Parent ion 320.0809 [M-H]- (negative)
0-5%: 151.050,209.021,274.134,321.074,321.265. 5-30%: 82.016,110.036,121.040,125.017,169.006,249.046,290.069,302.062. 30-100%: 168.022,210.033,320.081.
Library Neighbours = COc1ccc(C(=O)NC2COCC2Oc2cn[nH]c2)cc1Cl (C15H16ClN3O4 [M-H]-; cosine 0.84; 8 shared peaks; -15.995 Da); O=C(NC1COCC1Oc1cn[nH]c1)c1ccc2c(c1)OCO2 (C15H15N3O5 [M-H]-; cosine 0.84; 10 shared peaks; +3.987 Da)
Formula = C15H16ClN3O3
Neutral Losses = CH2O (formaldehyde) to 290.069
Smiles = O(c1cn[nH]c1)C1COCC1NC(=O)c1ccc(Cl)cc1C
Instrument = Bruker timsTOF Pro 2
Collision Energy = 20 eV
Ccs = 182.7
